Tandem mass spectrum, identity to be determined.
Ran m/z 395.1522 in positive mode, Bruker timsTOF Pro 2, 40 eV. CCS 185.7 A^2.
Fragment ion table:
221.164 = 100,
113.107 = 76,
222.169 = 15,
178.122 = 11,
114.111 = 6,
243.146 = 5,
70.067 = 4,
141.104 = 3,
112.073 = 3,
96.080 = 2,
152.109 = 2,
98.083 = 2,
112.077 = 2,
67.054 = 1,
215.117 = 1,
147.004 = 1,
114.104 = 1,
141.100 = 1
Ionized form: [M+Na]+. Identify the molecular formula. C19H24N4O2S. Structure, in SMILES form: CC(c1nc(-c2cccs2)no1)N1CCN(C(=O)CC2C=CCC2)CC1.
